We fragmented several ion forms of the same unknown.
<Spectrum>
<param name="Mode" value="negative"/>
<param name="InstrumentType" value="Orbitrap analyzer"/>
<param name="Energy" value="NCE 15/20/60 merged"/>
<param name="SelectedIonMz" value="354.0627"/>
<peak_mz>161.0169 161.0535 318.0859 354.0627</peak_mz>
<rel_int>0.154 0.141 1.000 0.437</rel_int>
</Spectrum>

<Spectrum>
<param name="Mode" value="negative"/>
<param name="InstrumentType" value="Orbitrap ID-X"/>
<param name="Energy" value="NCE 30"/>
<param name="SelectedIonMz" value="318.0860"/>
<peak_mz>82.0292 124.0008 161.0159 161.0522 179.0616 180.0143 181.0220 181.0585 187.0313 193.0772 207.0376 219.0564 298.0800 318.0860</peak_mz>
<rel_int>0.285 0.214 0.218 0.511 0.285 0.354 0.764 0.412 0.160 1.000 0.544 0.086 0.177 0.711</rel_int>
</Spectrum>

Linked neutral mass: 319.0933 from 354.0627 as [M+Cl]-; 319.0933 from 318.0860 as [M-H]-
Chemical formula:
C13H13F4N3O2
Peak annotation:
from the [M+Cl]- precursor, 318.0859 C13H12F4N3O2-; 161.0535 C6H7F2N2O-; 161.0169 C5H3F2N2O2-
Proposed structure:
O=C(CN1CCN(c2ccc(F)cc2)C1=O)NCC(F)(F)F
